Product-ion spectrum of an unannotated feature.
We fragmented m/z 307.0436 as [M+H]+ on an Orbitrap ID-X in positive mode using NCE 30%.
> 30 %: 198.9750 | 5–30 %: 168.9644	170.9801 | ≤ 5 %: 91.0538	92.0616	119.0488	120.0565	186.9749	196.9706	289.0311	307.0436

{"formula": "C14H15BrN2O", "smiles": "COc1ccc(Br)cc1CNCc1ccncc1", "name": "1-(5-bromo-2-methoxyphenyl)-N-(pyridin-4-ylmethyl)methanamine"}
